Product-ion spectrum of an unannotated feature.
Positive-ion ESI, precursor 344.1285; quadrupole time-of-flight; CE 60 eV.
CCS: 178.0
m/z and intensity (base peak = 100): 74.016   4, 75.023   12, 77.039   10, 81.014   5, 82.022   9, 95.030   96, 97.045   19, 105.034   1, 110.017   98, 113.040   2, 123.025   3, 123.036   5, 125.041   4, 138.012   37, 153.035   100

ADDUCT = [M+H]+
FORMULA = C19H18FNO4
SMILES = c1cccc(C2CN(C(=O)c3cc(F)ccc3OC)CC2C(=O)O)c1
